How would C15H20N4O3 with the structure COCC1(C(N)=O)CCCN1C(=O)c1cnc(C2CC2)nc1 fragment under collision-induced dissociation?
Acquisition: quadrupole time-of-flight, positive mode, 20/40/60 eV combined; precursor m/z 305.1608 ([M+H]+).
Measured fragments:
m/z 82.0295 9 "C4H4NO+"; 82.0656 3 "C5H8N+"; 92.0500 7 "C6H6N+"; 114.0922 7 "C6H12NO+"; 118.0531 2 "C7H6N2+"; 119.0609 21 "C7H7N2+"; 121.0771 2 "C7H9N2+"; 147.0563 35 "C8H7N2O+"; 149.0720 20 "C8H9N2O+"; 164.0828 5 "C8H10N3O+"; 260.1397 36 "C14H18N3O2+"; 273.1351 3 "C14H17N4O2+"; 305.1610 100 "C15H21N4O3+".
